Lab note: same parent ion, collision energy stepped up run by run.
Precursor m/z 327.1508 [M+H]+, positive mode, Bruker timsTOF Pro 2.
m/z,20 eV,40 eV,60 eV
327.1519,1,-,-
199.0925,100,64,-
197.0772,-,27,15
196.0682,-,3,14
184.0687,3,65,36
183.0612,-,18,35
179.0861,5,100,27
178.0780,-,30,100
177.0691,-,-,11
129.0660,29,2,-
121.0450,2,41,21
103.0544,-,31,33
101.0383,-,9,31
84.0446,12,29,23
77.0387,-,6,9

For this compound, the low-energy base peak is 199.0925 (C14H12F+) and the high-energy base peak is 178.0780 (C14H10+).
{"fragments": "199.0925 C14H12F+, 197.0772 C14H10F+, 196.0682 C14H9F+, 179.0861 C14H11+, 178.0780 C14H10+, 177.0691 C14H9+, 129.0660 C5H9N2O2+, 121.0450 C8H6F+", "formula": "C19H19FN2O2", "name": "N-[1-(2-fluorophenyl)-2-phenylethyl]-5-oxopyrrolidine-2-carboxamide", "smiles": "O=C1CCC(C(=O)NC(Cc2ccccc2)c2ccccc2F)N1"}
